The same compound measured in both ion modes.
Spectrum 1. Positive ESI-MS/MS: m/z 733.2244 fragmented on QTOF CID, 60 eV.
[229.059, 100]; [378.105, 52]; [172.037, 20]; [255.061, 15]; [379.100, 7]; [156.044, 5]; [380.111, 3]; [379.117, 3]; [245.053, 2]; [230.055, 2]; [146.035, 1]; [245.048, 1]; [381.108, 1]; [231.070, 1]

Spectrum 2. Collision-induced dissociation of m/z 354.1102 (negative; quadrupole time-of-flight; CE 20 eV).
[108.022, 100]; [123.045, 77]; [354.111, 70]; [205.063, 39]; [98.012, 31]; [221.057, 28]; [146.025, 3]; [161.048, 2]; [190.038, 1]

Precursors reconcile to 355.1176 from 733.2244 as [2M+Na]+; 355.1175 from 354.1102 as [M-H]-.
{"formula": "C18H17N3O5", "fragments": "from the [M-H]- precursor, 123.045 C7H7O2-; 108.022 C4H2N3O-", "smiles": "c1cc(OC)ccc1-c1nonc1NC(=O)COc1ccc(OC)cc1"}
